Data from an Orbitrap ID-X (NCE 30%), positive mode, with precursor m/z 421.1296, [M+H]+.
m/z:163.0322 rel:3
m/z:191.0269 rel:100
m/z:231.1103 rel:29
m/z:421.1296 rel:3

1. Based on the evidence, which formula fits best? C20H19F3N4OS
2. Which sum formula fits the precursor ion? C20H20F3N4OS+
3. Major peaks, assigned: 231.1103 C11H14F3N2+; 191.0269 C9H7N2OS+; 163.0322 C8H7N2S+
4. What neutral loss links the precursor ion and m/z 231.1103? C9H6N2OS
5. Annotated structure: O=C(CSc1nc2ccccc2[nH]1)N1CCN(c2cccc(C(F)(F)F)c2)CC1
